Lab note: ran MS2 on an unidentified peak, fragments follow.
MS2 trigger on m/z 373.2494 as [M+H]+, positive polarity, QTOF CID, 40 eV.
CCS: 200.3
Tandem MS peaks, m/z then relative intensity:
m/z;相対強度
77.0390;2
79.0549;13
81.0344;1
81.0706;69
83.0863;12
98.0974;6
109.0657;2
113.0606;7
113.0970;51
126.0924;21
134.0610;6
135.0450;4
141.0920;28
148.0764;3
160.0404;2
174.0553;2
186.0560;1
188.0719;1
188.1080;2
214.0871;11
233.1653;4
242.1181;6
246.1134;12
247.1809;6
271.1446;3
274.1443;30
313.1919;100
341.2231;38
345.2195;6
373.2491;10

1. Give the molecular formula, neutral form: C22H32N2O3
2. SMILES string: COCCC1(C(=O)Nc2ccc(C(=O)N3CCCCC3C)cc2C)CCC1
